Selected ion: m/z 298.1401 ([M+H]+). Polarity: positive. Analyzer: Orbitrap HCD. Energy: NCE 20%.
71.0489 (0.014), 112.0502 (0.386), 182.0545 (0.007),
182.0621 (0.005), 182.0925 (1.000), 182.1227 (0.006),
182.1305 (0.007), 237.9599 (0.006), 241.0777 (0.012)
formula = C13H19N3O5
fragments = 182.0925 C8H12N3O2+; 112.0502 C4H6N3O+
rdbe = 6
smiles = c1(NC(=O)C(C)C)ccn(C2CC(O)C(CO)O2)c(=O)n1
